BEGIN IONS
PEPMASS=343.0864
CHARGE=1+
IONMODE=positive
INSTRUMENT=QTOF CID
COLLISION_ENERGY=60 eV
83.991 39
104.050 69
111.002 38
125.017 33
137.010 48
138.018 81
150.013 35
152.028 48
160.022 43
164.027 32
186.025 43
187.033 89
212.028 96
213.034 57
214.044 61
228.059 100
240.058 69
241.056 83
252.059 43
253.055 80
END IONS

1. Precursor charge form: [M+H]+
2. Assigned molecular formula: C16H14N4O3S
3. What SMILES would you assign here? O=C(O)C1COCCN1c1ncnc2c(-c3ccccc3)nsc12
